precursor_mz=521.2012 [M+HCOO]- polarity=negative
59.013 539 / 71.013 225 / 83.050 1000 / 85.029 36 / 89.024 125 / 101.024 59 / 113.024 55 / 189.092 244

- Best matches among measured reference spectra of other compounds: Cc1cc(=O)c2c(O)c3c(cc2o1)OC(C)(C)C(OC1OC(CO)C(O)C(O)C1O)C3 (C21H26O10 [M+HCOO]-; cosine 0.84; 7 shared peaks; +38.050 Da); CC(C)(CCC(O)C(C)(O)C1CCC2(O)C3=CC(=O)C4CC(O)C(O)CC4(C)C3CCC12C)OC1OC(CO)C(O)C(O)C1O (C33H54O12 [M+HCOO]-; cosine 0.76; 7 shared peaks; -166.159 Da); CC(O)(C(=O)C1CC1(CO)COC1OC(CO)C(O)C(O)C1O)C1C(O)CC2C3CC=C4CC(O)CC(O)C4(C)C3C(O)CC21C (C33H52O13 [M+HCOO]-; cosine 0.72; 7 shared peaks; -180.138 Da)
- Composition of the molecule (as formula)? C25H32O9
- Signature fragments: 113.024 = hexuronic-acid or hexose ring fragment; 59.013 = acetate or sugar cross-ring ion
- What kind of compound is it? Phenylpropanoids and polyketides > Diarylheptanoids > Linear diarylheptanoids
- Structural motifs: ketone; phenol; alcohol; glycoside; benzene ring
- Assigned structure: O=C(CCc1ccc(O)cc1)CC(CCc1ccc(O)cc1)OC1OC(CO)C(O)C(O)C1O
- Name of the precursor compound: 1,7-bis(4-hydroxyphenyl)-5-[(2R,3R,4S,5S,6R)-3,4,5-trihydroxy-6-(hydroxymethyl)oxan-2-yl]oxyheptan-3-one
- Reported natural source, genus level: Betula
- Instrument: Orbitrap ID-X
- Energy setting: NCE 60
